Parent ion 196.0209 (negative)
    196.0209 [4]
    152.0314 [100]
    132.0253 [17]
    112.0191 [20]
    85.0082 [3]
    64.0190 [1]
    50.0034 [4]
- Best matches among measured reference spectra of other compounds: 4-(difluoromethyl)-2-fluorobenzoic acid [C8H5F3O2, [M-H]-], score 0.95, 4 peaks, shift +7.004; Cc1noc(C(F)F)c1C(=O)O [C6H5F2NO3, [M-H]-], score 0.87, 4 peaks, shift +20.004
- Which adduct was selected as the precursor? [M-H]-
- What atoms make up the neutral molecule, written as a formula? C9H5F2NO2
- Write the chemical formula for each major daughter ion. 152.0314 C8H4F2N-; 132.0253 C8H3FN-; 112.0191 C8H2N-
- Name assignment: 4,5-DIFLUORO-1H-INDOLE-2-CARBOXYLIC ACID
- Enter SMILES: O=C(O)c1cc2c(F)c(F)ccc2[nH]1
- Instrument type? Orbitrap ID-X, MSn scans merged into one pseudo-MS2
- Which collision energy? merged NCE 15/20/40/60
